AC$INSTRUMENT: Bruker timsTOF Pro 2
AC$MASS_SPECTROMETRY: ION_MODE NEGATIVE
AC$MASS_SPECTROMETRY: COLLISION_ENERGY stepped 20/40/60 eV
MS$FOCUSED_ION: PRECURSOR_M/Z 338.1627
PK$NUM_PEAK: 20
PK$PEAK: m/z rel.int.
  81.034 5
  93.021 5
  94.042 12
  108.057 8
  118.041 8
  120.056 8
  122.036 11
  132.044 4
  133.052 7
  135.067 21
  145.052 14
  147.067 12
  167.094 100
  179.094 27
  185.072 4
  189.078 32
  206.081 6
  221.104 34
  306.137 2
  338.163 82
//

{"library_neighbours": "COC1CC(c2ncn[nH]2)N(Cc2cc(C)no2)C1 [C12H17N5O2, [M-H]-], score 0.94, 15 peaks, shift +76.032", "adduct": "[M-H]-", "formula": "C18H21N5O2", "fragments": "189.078 C9H9N4O-; 179.094 C8H11N4O-; 167.094 C7H11N4O-; 145.052 C7H5N4-; 135.067 C6H7N4-", "groups": "methoxy; tertiary amine; benzene ring; pyrrolidine", "name": "5-[(2S,4R)-4-methoxy-1-{[3-(4-methylphenyl)-1,2-oxazol-5-yl]methyl}pyrrolidin-2-yl]-1H-1,2,4-triazole", "smiles": "O(C)C1CC(c2ncn[nH]2)N(Cc2cc(-c3ccc(C)cc3)no2)C1"}
